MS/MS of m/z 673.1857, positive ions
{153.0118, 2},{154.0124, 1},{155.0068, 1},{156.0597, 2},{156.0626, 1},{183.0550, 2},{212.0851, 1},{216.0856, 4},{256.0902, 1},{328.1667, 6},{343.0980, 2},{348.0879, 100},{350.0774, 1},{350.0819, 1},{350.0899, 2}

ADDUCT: [2M+Na]+
FORMULA: C15H19NO5S
FRAGMENTS: 348.0879 C15H19NNaO5S+
RDBE: 7
GROUPS: ester, amide, sulfone, methoxy, benzene ring
SMILES: c1ccccc1C(C(=O)OC)N(C)C(=O)C1CCS(=O)(=O)C1
NAME: methyl 2-[1-(1,1-dioxo-1lambda6-thiolan-3-yl)-N-methylformamido]-2-phenylacetate
INSTRUMENT: Bruker timsTOF Pro 2
COLLISION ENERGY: 60 eV
CCS: 247.7
